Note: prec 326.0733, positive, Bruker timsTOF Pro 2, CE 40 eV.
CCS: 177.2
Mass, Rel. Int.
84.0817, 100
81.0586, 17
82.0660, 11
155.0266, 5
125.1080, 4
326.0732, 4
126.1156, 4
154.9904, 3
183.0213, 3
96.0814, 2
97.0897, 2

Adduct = [M+H]+
Precursor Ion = C14H17ClN3O2S+
Fragments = 126.1156 C7H14N2+, 125.1080 C7H13N2+, 84.0817 C5H10N+, 82.0660 C5H8N+, 81.0586 C5H7N+
Formula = C14H16ClN3O2S
Smiles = N#Cc1ccc(S(=O)(=O)N2CCN3CCCC3C2)cc1Cl
Name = 2-chloro-4-{octahydropyrrolo[1,2-a]pyrazine-2-sulfonyl}benzonitrile
